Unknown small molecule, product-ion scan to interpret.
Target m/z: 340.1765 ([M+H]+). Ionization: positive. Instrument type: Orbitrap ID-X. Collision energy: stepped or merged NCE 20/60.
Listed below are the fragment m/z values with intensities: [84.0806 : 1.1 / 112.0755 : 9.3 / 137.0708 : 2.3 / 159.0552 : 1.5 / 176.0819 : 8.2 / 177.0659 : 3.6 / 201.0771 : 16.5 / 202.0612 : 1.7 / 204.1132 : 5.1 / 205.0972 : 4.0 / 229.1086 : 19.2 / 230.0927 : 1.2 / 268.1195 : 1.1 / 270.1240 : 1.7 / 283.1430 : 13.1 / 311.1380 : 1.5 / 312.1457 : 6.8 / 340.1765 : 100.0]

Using [M+H]+, the arithmetic 340.1765 - 1.0073 gives 339.1692 Da for M.
The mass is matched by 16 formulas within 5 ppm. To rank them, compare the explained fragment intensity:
C18H21N5O2 -0.9 ppm, 100%
C13H22ClN9 +1.6 ppm, 91%
C9H23FN9O2P -1.2 ppm, 86%
C14H26FNO7 -0.3 ppm, 70%
Scoring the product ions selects C18H21N5O2 (mass error -0.9 ppm, RDBE 11).
Which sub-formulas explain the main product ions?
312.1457 C16H18N5O2+, loss of ethylene (C2H4)
204.1132 C11H14N3O+, loss of C7H8N2O
176.0819 C9H10N3O+, loss of C9H12N2O
Identification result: 2-[(6-ethoxy-4-methylquinazolin-2-yl)amino]-5-ethyl-6-methylpyrimidin-4(1H)-one (C18H21N5O2) with SMILES CCOc1ccc2nc(Nc3nc(=O)c(CC)c(C)[nH]3)nc(C)c2c1.
